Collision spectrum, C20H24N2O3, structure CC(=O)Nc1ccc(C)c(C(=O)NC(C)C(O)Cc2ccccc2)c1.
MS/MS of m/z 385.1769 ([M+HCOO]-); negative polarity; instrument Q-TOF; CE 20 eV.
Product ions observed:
**5–30 %** 321.1624 [C20H21N2O2-]
**> 30 %** 247.1093 [C13H15N2O3-], 339.1722 [C20H23N2O3-]
CCS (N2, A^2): 197.8
